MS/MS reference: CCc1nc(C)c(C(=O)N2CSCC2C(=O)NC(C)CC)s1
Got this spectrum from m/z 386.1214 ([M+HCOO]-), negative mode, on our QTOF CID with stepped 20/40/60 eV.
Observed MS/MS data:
# MZ	Height	assignment
70.9964	86	C3H3S-
126.0377	151	C6H8NS-
158.0647	674	C7H12NOS-
167.0822	999	C8H11N2O2-
179.0271	28	C8H7N2OS-
213.0167	104	C8H9N2OS2-
294.1292	823	C14H20N3O2S-
340.1164	249	C15H22N3O2S2-
